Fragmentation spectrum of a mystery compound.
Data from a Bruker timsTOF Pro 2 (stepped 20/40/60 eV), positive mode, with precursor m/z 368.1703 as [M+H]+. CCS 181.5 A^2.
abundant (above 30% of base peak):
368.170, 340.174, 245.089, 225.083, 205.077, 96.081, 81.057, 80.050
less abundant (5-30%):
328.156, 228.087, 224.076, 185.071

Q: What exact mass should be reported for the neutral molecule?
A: 367.1620
Q: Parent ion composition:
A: C17H21F3N5O+
Q: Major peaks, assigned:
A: 340.174 C16H21F3N5+, 245.089 C11H12F3N2O+, 225.083 C11H11F2N2O+, 205.077 C11H10FN2O+, 185.071 C11H9N2O+
Q: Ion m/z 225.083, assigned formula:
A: C11H11F2N2O+
Q: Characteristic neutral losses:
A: CO (carbon monoxide) to 340.174
Q: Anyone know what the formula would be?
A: C17H20F3N5O
Q: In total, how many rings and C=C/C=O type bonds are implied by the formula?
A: 9
Q: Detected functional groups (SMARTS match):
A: lactam, tertiary amine, benzene ring, piperazine, trifluoromethyl
Q: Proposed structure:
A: n1nc(CN2CCNC(=O)C2c2ccccc2C(F)(F)F)cn1C(C)C
